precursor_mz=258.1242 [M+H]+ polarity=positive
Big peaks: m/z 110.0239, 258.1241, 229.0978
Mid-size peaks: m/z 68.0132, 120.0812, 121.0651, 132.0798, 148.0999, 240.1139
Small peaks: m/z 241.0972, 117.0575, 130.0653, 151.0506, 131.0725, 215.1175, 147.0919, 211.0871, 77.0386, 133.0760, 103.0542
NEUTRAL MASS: 257.1164
FORMULA: C14H15N3O2
PRECURSOR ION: C14H16N3O2+
FRAGMENTS: 229.0978 C13H13N2O2+; 132.0798 C9H10N+; 120.0812 C8H10N+; 110.0239 C5H4NO2+; 68.0132 C3H2NO+
SMILES: Cc1ocnc1C(=O)Nc1ccc2c(c1)CNCC2
INSTRUMENT: Bruker timsTOF Pro 2
COLLISION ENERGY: stepped 20/40/60 eV
CCS: 169.8
